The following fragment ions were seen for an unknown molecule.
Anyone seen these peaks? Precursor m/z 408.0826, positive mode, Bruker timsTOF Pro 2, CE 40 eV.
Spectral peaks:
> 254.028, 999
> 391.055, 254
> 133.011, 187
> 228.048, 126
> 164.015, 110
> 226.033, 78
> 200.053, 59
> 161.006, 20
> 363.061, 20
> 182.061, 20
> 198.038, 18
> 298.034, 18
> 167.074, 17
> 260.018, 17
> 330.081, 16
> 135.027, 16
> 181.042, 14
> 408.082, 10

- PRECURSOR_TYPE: [M+H]+
- Proposed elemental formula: C21H14FN3O3S
- Groups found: amide; benzene ring; furan; thiazole; aryl fluoride
- Molecular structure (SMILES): o1cccc1-c1nc(-c2ccccc2)c(C(=O)Nc2ccc(F)c(C(N)=O)c2)s1
